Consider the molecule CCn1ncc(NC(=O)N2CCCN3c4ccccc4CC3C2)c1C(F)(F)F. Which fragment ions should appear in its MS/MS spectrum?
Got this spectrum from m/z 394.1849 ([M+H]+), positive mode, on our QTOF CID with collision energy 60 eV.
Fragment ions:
117.0580	10
118.0657	18
130.0660	22
131.0737	16
132.0814	43
143.0736	7
144.0816	100
146.0973	50
158.0168	28
161.1081	27
170.0972	10
189.1394	11
Ion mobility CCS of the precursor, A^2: 187.7
